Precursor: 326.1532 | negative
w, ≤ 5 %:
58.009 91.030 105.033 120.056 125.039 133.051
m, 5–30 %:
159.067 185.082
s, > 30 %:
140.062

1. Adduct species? [M-H]-
2. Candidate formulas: C9H26N7O2PS (-0.5 ppm), C16H18FN7 (-0.9 ppm), C14H27ClFNO4 (-2.4 ppm), C13H27F2N3S2 (-3.0 ppm), C15H25N3O3S (-3.6 ppm); 18 CHNOPSFCl formulas within 5 ppm
3. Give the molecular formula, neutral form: C16H18FN7
4. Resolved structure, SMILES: CCc1ncnc(N2CCN(c3ncnc4cc[nH]c34)CC2)c1F
5. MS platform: Orbitrap ID-X
6. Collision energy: 60% (normalized)
